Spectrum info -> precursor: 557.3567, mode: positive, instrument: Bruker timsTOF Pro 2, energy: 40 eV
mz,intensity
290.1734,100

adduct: [2M+Na]+
formula: C15H25NO3
